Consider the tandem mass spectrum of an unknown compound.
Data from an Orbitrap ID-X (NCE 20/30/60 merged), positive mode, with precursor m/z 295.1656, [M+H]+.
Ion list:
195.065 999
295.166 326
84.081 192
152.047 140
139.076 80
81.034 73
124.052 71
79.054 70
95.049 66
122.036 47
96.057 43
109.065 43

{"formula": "C15H22N2O4", "class": "Phenol ethers / Anisoles", "name": "troxipide", "smiles": "COc1cc(C(=O)NC2CCCNC2)cc(OC)c1OC"}
